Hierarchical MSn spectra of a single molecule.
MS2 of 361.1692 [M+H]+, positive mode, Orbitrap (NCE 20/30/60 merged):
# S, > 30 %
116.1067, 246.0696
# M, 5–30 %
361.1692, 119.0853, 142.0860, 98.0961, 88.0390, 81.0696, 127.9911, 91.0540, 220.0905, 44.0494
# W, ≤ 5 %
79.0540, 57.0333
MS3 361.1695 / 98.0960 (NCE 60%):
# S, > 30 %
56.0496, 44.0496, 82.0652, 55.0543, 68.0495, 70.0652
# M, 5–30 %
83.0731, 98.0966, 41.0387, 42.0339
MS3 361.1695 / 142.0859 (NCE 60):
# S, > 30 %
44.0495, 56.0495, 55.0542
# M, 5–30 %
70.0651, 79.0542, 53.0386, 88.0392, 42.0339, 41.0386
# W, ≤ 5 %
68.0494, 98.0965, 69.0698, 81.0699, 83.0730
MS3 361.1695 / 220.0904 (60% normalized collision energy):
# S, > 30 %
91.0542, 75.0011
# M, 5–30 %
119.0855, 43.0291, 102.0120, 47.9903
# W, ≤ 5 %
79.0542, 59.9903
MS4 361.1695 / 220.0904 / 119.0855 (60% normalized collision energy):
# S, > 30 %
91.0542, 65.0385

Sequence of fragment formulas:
C18H25N4O2S+, minus C12H13N3O2S gives C6H12N+
C18H25N4O2S+, minus C11H13N3S gives C7H12NO2+
C18H25N4O2S+, minus C7H11NO2 gives C11H14N3S+, minus C2H3N3S gives C9H11+
Formula	C18H24N4O2S
Smiles	CC(C)(c1ccccc1)c1nnc(NC(=O)N2CCCC(CO)C2)s1
